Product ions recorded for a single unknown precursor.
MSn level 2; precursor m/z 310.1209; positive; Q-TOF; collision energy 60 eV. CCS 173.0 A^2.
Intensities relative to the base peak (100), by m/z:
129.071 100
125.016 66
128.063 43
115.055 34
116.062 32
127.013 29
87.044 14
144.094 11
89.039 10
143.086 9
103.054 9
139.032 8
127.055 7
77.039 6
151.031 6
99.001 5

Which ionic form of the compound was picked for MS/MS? [M+H]+. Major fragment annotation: 129.071 C10H9+; 128.063 C10H8+; 125.016 C7H6Cl+; 116.062 C9H8+; 115.055 C9H7+. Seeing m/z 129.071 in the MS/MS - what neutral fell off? C6H12ClNO3. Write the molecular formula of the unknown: C16H20ClNO3. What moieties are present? amide, benzene ring, aryl chloride. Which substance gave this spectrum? N-[(4-chlorophenyl)(2-methylcyclopropyl)methyl]-1,4-dioxane-2-carboxamide. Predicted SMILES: CC1CC1C(NC(=O)C1COCCO1)c1ccc(Cl)cc1.
